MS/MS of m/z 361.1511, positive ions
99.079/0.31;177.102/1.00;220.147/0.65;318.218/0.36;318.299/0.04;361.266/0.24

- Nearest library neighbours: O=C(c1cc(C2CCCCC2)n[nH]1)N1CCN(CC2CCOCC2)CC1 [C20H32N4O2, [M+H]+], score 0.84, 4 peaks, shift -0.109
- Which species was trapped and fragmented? [M+Na]+
- Exact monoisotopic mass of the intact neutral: 338.1630
- Formulas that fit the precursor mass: C20H22N2O3 (-3.4 ppm), C18H21F3N2O (+3.8 ppm), C16H26N4S2 (+5.9 ppm), C15H28ClFN2OS (+7.1 ppm); 42 CHNOPSFCl formulas within 10 ppm
- Which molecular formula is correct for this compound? C20H22N2O3
- Label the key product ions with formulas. 177.102 C10H13N2O+
- Inferred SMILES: CN(CCc1ccccc1)C(=O)CN1C(=O)C2C3C=CC(C3)C2C1=O
- Instrument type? Bruker timsTOF Pro 2
- Which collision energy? stepped 20/40/60 eV
- CCS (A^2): 205.3
